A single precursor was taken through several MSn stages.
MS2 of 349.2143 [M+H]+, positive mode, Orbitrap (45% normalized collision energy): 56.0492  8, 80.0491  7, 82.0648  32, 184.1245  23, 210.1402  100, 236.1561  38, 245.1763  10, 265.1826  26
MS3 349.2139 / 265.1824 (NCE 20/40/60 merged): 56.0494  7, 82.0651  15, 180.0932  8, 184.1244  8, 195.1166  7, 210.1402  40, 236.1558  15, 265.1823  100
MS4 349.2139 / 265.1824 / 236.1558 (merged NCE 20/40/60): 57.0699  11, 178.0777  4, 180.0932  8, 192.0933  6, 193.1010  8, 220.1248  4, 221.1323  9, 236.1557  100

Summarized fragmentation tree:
C17H26FN6O+, minus C3H4N2O gives C14H22FN4+, minus CH3N gives C13H19FN3+
Elemental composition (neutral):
C17H25FN6O
Canonical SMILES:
Cc1nc(CN2CCN(c3nc(C(C)(C)C)nc(C)c3F)CC2)no1
